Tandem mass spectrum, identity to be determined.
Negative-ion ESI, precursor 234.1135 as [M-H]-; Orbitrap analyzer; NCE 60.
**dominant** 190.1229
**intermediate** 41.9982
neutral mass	235.1208
fragments	190.1229 C12H16NO-, 41.9982 CNO-
formula	C13H17NO3
groups	carboxylic acid; amide; benzene ring
smiles	CC(C)(C)CNC(=O)c1ccc(C(=O)O)cc1
